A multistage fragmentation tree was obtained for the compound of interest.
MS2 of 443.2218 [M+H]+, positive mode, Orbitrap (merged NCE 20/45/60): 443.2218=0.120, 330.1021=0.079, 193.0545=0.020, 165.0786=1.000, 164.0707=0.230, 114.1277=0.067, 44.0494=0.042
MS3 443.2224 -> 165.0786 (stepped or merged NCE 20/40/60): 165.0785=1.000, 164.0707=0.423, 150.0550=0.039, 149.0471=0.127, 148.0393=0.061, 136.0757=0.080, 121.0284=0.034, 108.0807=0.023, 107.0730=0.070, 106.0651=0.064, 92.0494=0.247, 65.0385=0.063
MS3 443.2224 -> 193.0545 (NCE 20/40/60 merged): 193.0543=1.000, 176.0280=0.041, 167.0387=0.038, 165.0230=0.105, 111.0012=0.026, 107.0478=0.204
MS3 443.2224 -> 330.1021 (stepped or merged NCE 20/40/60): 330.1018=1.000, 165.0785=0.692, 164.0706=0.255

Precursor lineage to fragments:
C22H31N6O2S+ -(C13H20N5S)-> C9H11NO2+
C22H31N6O2S+ -(C14H22N2O2)-> C8H9N4S+
C22H31N6O2S+ -(C7H15N)-> C15H16N5O2S+
{"formula": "C22H30N6O2S", "class": "Thioethers / Aryl thioethers", "smiles": "CN(C)c1cc2c(cc1Sc1nc3c(N)nccc3n1CCNCC(C)(C)C)OCO2"}
